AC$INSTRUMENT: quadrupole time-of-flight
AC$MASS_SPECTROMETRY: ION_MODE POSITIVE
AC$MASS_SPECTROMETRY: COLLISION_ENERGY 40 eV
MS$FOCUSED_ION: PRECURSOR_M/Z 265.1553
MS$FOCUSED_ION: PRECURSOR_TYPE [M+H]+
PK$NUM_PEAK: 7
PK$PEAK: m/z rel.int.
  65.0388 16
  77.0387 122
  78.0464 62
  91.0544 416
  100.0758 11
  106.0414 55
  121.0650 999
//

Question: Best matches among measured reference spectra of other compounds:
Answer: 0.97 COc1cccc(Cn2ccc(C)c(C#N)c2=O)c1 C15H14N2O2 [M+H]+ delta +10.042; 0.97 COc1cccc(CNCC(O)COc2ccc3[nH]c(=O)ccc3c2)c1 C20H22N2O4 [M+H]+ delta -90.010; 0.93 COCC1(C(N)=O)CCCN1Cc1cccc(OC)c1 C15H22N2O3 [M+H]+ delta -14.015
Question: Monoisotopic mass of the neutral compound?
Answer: 264.1474
Question: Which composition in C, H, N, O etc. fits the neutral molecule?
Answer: C14H20N2O3
Question: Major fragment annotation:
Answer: 121.0650 C8H9O+, 106.0414 C7H6O+, 91.0544 C7H7+, 78.0464 C6H6+, 77.0387 C6H5+
Question: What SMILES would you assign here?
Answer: COc1cccc(CN2CC(C)OC(C(N)=O)C2)c1
